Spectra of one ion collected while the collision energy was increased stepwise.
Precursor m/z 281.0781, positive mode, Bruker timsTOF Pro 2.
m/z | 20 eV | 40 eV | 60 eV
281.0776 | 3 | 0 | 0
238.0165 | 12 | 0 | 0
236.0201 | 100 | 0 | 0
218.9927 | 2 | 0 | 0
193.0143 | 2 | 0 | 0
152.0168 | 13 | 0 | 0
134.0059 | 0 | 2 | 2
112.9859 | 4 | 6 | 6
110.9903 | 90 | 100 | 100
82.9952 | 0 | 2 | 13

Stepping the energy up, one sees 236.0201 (C11H10NOS2+) lose its lead to 110.9903 (C5H3OS+).
{"adduct": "[M+H]+", "fragments": "236.0201 C11H10NOS2+, 152.0168 C7H6NOS+, 110.9903 C5H3OS+, 82.9952 C4H3S+", "formula": "C13H16N2OS2", "smiles": "CN(C)C(CNC(=O)c1cccs1)c1cccs1"}
